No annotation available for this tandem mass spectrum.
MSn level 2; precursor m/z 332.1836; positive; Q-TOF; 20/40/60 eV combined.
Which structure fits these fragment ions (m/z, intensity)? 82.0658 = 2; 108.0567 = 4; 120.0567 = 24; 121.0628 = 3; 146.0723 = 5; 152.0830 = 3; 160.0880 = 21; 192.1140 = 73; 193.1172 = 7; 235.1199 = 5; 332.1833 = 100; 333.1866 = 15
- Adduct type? [M+H]+
- So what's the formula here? C15H21N7O2
- Output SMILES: CCn1cc(C(=O)NCC2CC(OC)CN2c2ccncn2)nn1
